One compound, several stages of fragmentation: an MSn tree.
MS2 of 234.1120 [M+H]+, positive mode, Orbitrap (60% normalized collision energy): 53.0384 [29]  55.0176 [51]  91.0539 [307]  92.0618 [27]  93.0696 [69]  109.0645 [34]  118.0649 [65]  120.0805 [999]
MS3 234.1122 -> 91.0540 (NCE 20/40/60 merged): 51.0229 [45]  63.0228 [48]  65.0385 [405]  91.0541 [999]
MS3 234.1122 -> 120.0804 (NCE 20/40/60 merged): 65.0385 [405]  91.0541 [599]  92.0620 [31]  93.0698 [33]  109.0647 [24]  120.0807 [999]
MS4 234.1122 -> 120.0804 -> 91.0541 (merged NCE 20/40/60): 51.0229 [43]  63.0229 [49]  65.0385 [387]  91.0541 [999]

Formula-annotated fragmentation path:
C13H16NO3+ -(C6H9NO3)-> C7H7+
C13H16NO3+ -(C5H6O3)-> C8H10N+ -(CH3N)-> C7H7+
What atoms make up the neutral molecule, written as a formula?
C13H15NO3
Please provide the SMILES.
Cc1ccccc1N1CC(C(=O)O)CCC1=O
What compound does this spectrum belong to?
1-(2-methylphenyl)-6-oxopiperidine-3-carboxylic acid
